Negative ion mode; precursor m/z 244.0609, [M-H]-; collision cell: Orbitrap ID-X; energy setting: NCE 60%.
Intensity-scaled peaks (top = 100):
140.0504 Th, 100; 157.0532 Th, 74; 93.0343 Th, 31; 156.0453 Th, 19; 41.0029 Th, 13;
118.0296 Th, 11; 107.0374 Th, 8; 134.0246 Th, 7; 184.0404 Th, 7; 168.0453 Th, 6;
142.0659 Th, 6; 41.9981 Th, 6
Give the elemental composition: C13H11NO4
Detected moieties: carboxylic acid; methoxy; benzene ring; pyridine
Assigned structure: COc1ccccc1-n1cc(C(=O)O)ccc1=O
Which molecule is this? 1-(2-methoxyphenyl)-6-oxo-1,6-dihydropyridine-3-carboxylic acid
